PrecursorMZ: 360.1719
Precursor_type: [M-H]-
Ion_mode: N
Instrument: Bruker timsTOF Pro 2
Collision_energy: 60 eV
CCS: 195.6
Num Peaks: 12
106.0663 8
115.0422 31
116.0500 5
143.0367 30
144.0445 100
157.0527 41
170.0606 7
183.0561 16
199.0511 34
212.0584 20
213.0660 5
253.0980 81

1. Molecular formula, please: C22H23N3O2
2. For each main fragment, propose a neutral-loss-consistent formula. 253.0980 C15H13N2O2-; 212.0584 C12H8N2O2-; 199.0511 C11H7N2O2-; 183.0561 C11H7N2O-; 144.0445 C9H6NO-; 143.0367 C9H5NO-; 115.0422 C8H5N-; 106.0663 C7H8N-
3. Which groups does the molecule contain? amide, aniline nitrogen, benzene ring, pyridine, piperidine
4. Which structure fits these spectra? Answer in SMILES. Cc1ccccc1NC1CCN(C(=O)c2cc(=O)c3ccccc3[nH]2)CC1
5. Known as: 2-{4-[(2-methylphenyl)amino]piperidine-1-carbonyl}-1,4-dihydroquinolin-4-one
